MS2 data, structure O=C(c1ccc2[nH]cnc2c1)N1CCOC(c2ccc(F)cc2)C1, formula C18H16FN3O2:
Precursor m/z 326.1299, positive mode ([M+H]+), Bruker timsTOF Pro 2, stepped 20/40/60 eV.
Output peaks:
"90.035","4.0"; "117.045","24.7"; "118.053","24.2" = C7H6N2+; "145.041","54.8"; "147.056","4.7"; "174.067","4.0"; "239.099","4.7"; "326.131","100.0" = C18H17FN3O2+
CCS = 182.4
